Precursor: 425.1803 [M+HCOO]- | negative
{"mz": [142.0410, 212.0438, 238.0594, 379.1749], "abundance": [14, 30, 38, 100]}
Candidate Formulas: C19H31F3S2 (+0.4 ppm), C19H23F3N4O (-0.8 ppm), C10H26F2N6O7 (-2.6 ppm), C15H25N8O2P (-4.5 ppm), C16H25ClN8O (-5.0 ppm); 34 CHNOPSFCl formulas within 5 ppm
Formula: C19H23F3N4O
Groups: tertiary amine; benzene ring; piperidine; pyrimidine; trifluoromethyl
Smiles: FC(F)(F)c1nc(NC2CCN(CC3CCCO3)CC2)c2ccccc2n1
Instrument: Orbitrap ID-X, MSn scans merged into one pseudo-MS2
Collision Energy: NCE 20/30/40/60 merged
